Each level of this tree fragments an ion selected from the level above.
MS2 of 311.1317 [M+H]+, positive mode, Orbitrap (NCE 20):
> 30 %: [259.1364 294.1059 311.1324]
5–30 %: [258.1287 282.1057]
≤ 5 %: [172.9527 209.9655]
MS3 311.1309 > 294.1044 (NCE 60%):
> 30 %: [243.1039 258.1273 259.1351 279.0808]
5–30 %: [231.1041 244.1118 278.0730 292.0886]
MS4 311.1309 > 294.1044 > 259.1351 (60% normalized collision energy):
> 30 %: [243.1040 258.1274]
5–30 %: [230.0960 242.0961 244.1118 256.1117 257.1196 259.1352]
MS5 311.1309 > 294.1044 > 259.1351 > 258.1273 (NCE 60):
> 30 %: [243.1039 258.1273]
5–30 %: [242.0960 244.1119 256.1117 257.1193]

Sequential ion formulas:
C19H20ClN2+ -(H3N)-> C19H17ClN+ -(Cl)-> C19H17N+ -(H)-> C19H16N+
Formula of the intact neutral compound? C19H19ClN2. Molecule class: Benzocycloheptapyridines. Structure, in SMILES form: Clc1ccc2c(c1)CCc1cccnc1C2=C1CCNCC1. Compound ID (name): Desloratadine.
